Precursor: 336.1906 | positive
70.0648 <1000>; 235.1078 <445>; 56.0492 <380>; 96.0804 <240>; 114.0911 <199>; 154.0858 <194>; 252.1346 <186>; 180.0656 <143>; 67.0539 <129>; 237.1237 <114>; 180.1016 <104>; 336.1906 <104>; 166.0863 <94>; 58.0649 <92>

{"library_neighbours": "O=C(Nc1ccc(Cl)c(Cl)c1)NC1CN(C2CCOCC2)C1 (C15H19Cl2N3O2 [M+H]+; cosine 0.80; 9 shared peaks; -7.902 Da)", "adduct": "[M+H]+", "neutral_mass": "335.1845", "candidate_formulas": "C12H25F4N3O3 (+0.4 ppm), C10H22FN9O3 (+1.1 ppm), C17H25N3O4 (-3.5 ppm), C17H31ClFNS (-4.9 ppm); 13 CHNOPSFCl formulas within 5 ppm", "formula": "C17H25N3O4", "fragments": "252.1346 C12H18N3O3+, 235.1078 C12H15N2O3+, 180.0656 C9H10NO3+, 154.0858 C8H12NO2+, 114.0911 C6H12NO+, 96.0804 C6H10N+, 70.0648 C4H8N+, 56.0492 C3H6N+", "smiles": "COc1cc(NC(=O)NC2CN(C3CCOCC3)C2)cc(OC)c1", "name": "1-(3,5-Dimethoxyphenyl)-3-[1-(oxan-4-yl)azetidin-3-yl]urea", "instrument": "Orbitrap ID-X", "collision_energy": "NCE 45%"}
